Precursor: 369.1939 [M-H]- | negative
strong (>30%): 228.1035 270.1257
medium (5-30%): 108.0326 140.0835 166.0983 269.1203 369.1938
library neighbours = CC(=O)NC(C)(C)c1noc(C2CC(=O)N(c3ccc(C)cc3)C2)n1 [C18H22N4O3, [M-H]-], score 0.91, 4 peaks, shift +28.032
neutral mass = 370.2005
formula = C20H26N4O3
smiles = CC(=O)NC(C)(C)c1noc(C2CC(=O)N(c3cccc(C(C)C)c3)C2)n1
name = N-[2-(5-{5-oxo-1-[3-(propan-2-yl)phenyl]pyrrolidin-3-yl}-1,2,4-oxadiazol-3-yl)propan-2-yl]acetamide
instrument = Bruker timsTOF Pro 2
collision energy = 20 eV
ccs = 205.3
